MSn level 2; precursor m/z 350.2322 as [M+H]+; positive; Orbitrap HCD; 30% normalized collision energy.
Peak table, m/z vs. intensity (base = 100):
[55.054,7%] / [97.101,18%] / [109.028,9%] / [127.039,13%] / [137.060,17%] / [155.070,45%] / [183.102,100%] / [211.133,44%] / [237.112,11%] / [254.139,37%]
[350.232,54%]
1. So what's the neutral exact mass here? 349.2253
2. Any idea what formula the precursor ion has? C20H32NO4+
3. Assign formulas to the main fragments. 254.139 C13H20NO4+, 237.112 C13H17O4+, 211.133 C12H19O3+, 183.102 C10H15O3+, 97.101 C7H13+, 55.054 C4H7+
4. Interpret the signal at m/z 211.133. C12H19O3+
5. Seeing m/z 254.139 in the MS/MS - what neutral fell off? C7H12
6. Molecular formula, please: C20H31NO4
7. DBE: 6
8. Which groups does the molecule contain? amide; benzene ring
9. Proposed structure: CCOc1cc(C(=O)NC2CCCCC2C)cc(OCC)c1OCC
10. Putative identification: 3,4,5-triethoxy-N-(2-methylcyclohexyl)benzamide
